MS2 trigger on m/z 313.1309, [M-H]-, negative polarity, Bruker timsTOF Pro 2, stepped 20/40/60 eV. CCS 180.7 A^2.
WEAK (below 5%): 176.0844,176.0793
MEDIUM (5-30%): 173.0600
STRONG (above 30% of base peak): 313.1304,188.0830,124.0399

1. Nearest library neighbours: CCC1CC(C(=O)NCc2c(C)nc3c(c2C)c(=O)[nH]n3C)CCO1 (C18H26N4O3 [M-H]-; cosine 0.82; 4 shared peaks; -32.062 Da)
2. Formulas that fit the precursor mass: C8H20ClFN8O2 (0.0 ppm), C16H18N4O3 (+0.9 ppm), C9H24ClN6O2P (-1.6 ppm), C11H19ClN8O (+3.6 ppm), C8H23ClN8OS (-7.1 ppm); 40 CHNOPSFCl formulas within 10 ppm
3. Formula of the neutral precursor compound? C16H18N4O3
4. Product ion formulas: 188.0830 C10H10N3O-; 124.0399 C6H6NO2-
5. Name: 2-(furan-2-yl)-N-({1,4,6-trimethyl-3-oxo-1H,2H,3H-pyrazolo[3,4-b]pyridin-5-yl}methyl)acetamide
6. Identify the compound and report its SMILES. c1coc(CC(=O)NCc2c(C)nc3c(c2C)c(=O)[nH]n3C)c1
